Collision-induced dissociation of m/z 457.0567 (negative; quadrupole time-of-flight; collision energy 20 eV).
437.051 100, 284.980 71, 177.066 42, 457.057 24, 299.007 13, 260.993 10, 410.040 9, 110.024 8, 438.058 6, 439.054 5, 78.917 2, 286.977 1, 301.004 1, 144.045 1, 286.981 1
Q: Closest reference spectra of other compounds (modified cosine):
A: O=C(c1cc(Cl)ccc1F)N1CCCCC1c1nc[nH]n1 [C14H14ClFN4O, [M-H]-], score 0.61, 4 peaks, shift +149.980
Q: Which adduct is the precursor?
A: [M-H]-
Q: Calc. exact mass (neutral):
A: 458.0641
Q: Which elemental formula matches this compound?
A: C22H20BrFN2O3
Q: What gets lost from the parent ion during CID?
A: FH (hydrogen fluoride) to 437.051
Q: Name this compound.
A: N-[(4-bromo-2-fluorophenyl)(phenyl)methyl]-4-[(furan-2-yl)formamido]butanamide
Q: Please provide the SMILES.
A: O=C(CCCNC(=O)c1ccco1)NC(c1ccccc1)c1ccc(Br)cc1F
